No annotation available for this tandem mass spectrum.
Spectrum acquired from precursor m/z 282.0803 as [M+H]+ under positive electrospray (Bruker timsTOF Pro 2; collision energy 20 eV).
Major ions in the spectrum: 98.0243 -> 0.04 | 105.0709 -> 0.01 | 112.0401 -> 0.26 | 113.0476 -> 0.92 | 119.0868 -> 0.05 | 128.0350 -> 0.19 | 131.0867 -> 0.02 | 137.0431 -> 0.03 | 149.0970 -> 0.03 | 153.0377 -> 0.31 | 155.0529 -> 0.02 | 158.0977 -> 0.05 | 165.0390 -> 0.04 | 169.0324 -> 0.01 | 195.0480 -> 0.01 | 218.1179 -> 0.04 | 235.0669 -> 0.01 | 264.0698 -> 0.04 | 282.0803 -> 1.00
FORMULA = C13H15NO4S
SMILES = COc1cc(CS(=O)(=O)c2ccc(C)c(C)c2)on1
